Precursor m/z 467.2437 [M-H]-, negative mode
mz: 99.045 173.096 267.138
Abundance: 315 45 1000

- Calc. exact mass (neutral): 468.2512
- Which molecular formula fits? C28H36O6
- What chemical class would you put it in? Benzene and substituted derivatives / Diphenylmethanes
- Any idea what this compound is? clinofibrate
- Please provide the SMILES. CCC(C)(Oc1ccc(C2(c3ccc(OC(C)(CC)C(=O)O)cc3)CCCCC2)cc1)C(=O)O
- Instrument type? Orbitrap ID-X
- Collision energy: NCE 60
